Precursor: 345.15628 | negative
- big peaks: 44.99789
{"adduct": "[M+HCOO]-", "candidate_formulas": "C16H28OS2 (-0.3 ppm), C8H24N6O4S (+0.3 ppm), C16H20N4O2 (-1.8 ppm), C9H17FN10O (+3.3 ppm); 14 CHNOPSFCl formulas within 5 ppm", "formula": "C16H20N4O2", "precursor_ion": "C17H21N4O4-", "smiles": "Cc1noc(CCNC(=O)NC2CCCc3ccccc32)n1", "instrument": "Orbitrap ID-X", "collision_energy": "stepped or merged NCE 15/20/60"}
